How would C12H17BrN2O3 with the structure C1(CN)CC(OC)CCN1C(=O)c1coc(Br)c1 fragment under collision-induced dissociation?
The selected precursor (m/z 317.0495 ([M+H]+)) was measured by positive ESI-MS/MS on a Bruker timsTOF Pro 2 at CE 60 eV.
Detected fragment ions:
>30%: 116.9338 [C3H2Br+], 172.9239 [C5H2BrO2+] | 5-30%: 144.9289 [C4H2BrO+] | <5%: 80.0497 [C5H6N+], 96.0809 [C6H10N+]
CCS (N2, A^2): 166.5
